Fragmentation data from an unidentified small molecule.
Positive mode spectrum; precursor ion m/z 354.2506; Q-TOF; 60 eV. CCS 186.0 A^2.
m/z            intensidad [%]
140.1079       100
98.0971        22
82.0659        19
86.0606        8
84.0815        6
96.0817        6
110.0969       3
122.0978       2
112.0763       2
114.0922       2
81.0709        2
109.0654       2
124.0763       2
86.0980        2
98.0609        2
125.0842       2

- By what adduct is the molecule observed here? [M+H]+
- What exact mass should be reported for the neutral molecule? 353.2427
- Precursor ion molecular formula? C17H32N5O3+
- Determine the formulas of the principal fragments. 140.1079 C8H14NO+; 98.0971 C6H12N+; 96.0817 C6H10N+; 86.0606 C4H8NO+; 84.0815 C5H10N+; 82.0659 C5H8N+
- Fragment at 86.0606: C4H8NO+
- Neutral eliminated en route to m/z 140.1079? C9H18N4O2
- What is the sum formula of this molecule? C17H31N5O3
- What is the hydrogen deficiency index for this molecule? 5
- Structural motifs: amide, tertiary amine, morpholine
- Give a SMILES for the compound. CCn1c(C)nnc1CN1CC(COCC(=O)N(C)C)OC(C)(C)C1
